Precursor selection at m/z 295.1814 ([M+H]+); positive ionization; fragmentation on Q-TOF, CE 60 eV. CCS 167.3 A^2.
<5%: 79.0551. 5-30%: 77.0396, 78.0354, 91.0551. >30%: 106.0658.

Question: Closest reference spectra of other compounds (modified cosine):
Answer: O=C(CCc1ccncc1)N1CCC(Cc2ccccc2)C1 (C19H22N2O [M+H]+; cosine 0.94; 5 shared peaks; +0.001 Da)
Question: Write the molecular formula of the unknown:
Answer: C19H22N2O
Question: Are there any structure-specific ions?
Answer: 91.0551 = benzyl/tropylium; 77.0396 = phenyl
Question: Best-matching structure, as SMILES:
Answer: O=C(NCCc1ccncc1)C1(Cc2ccccc2)CCC1
